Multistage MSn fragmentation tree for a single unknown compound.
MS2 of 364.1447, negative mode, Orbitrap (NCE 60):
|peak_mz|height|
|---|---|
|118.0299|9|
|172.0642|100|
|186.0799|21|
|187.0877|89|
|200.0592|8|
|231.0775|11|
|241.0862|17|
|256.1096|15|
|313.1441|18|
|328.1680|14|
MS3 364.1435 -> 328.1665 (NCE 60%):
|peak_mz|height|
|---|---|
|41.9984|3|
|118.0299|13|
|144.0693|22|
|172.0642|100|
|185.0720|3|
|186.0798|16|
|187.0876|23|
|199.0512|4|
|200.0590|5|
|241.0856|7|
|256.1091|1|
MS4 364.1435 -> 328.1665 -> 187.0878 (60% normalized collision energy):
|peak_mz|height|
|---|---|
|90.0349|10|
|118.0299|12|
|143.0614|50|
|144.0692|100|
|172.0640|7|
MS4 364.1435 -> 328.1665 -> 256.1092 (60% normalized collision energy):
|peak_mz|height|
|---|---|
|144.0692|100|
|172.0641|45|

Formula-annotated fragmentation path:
C18H23ClN3O3- -(ClH)-> C18H22N3O3- -(C7H11NO2)-> C11H11N2O-
C18H23ClN3O3- -(ClH)-> C18H22N3O3- -(C4H8O)-> C14H14N3O2-
ADDUCT	[M+Cl]-
FORMULA	C18H23N3O3
SMILES	COc1cccc(-c2nc(C(=O)N3CCOCC3(C)C)c(C)[nH]2)c1
NAME	4-[2-(3-methoxyphenyl)-5-methyl-1H-imidazole-4-carbonyl]-3,3-dimethylmorpholine
